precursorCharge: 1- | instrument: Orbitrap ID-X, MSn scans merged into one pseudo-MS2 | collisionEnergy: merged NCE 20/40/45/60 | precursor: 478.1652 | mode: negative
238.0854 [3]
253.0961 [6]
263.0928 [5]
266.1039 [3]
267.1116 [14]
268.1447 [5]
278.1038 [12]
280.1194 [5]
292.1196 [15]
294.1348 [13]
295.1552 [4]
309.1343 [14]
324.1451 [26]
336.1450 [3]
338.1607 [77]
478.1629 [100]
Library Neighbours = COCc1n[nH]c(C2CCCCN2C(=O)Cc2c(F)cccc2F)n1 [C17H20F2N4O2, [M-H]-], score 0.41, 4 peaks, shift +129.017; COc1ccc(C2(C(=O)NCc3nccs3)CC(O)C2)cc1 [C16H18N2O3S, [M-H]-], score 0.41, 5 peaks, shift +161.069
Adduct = [M-H]-
Candidate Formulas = C25H26ClN5O3 (+0.1 ppm), C14H31ClFN7O6S (-0.9 ppm), C21H35FNO4PS2 (-0.9 ppm), C17H30ClN7O5S (+1.5 ppm), C28H24F3NO3 (+3.4 ppm); 127 CHNOPSFCl formulas within 5 ppm
Formula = C25H26ClN5O3
Precursor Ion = C25H25ClN5O3-
Smiles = Cc1cc(N2CCOCC2)cc2[nH]c(-c3c(NCC(O)c4cccc(Cl)c4)cc[nH]c3=O)nc12
